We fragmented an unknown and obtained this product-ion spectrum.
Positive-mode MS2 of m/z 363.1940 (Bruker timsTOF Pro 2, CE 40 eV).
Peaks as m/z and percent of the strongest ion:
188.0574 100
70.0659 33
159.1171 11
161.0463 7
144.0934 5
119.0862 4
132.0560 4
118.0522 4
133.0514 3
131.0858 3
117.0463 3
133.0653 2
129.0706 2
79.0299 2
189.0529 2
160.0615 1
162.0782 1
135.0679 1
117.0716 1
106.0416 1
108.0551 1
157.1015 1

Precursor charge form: [M+H]+. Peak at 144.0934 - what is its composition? C11H12+. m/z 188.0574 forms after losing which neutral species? C12H17N. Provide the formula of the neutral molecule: C20H22N6O. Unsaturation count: 13. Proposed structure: Cc1cccc(C)c1C1CCCN1C(=O)Nc1cnn(-c2ncccn2)c1.
